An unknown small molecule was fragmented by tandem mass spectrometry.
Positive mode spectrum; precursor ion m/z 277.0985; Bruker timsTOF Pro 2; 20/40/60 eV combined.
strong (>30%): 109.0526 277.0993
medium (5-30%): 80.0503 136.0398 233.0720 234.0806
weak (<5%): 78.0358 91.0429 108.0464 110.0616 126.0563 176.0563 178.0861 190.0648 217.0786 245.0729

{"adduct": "[M+H]+", "neutral_mass": "276.0910", "precursor_ion": "C14H14FN2O3+", "fragments": "245.0729 C13H10FN2O2+; 234.0806 C12H11FN2O2+; 233.0720 C12H10FN2O2+; 217.0786 C12H10FN2O+; 136.0398 C7H6NO2+; 109.0526 C6H7NO+", "neutral_losses": "CH4O (methanol) to 245.0729", "formula": "C14H13FN2O3", "rdbe": "9", "groups": "amide; methoxy; benzene ring; pyridine; aryl fluoride", "smiles": "COc1cc(F)ccc1NC(=O)c1ccn(C)c(=O)c1", "name": "N-(4-fluoro-2-methoxyphenyl)-1-methyl-2-oxo-1,2-dihydropyridine-4-carboxamide"}
